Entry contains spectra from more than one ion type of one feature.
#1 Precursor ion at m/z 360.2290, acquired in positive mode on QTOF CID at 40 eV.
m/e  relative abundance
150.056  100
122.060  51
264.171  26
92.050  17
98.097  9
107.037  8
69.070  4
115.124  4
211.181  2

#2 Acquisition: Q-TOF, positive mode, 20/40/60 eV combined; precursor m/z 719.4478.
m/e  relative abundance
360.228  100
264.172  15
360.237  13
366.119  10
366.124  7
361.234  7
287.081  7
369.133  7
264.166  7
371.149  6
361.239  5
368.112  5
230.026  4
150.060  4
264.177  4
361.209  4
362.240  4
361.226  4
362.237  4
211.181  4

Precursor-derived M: 359.2217 from 360.2290 as [M+H]+; 359.2203 from 719.4478 as [2M+H]+.
Neutral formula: C20H29N3O3. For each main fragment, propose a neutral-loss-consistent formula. from the [2M+H]+ precursor, 360.228 C20H30N3O3+; 264.172 C14H22N3O2+; 211.181 C12H23N2O+. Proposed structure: COc1cncc(C(=O)N2CC(NC(=O)C3CC(C)C3)C(C)(C)C2)c1C.
